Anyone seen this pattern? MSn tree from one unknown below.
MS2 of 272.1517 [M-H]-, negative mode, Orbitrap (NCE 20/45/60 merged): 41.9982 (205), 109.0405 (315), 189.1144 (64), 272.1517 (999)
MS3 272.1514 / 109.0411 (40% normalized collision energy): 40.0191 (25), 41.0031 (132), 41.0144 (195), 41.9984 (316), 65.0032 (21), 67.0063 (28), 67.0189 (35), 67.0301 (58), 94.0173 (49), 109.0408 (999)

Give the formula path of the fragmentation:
C14H18N5O-, minus C9H13N3 gives C5H5N2O-
Formula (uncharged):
C14H19N5O
Enter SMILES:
Cc1cc(=O)[nH]c(CNc2cc(CC(C)C)ncn2)n1
